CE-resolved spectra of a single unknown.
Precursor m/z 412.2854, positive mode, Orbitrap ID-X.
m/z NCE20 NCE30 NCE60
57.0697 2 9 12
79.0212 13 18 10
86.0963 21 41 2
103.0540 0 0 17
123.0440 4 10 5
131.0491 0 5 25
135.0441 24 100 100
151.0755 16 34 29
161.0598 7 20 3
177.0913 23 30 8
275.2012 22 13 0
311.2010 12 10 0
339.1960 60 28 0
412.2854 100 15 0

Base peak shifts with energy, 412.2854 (C26H38NO3+) first, then 135.0441 (C8H7O2+) at the top of the ramp.
1. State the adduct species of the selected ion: [M+H]+
2. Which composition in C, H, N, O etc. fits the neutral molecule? C26H37NO3
3. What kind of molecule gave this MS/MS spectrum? Organoheterocyclic compounds > Benzodioxoles
4. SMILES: C(CCCC=CC=CC(=O)NCC(C)C)CCCCC=Cc1ccc2c(c1)OCO2
5. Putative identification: Brachystamide b
